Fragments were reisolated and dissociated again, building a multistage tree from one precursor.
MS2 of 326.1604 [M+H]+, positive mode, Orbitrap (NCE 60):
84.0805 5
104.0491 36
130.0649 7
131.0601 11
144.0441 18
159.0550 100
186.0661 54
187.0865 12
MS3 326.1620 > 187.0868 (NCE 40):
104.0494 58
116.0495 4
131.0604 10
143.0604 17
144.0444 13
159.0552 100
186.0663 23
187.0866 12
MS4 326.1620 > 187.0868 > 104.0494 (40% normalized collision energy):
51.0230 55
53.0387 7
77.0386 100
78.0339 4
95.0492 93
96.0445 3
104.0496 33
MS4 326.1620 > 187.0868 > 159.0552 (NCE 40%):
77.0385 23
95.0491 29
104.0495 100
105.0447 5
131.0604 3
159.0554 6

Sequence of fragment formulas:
C17H20N5O2+ -(C6H9N3O)-> C11H11N2O+ -(C4H5NO)-> C7H6N+
C17H20N5O2+ -(C6H9N3O)-> C11H11N2O+ -(C2H4)-> C9H7N2O+
Top-ranked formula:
C17H19N5O2
What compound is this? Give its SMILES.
C(=O)(c1cc(C)ccc1-n1cnnc1)N1CCN(C2CC2)C(=O)C1
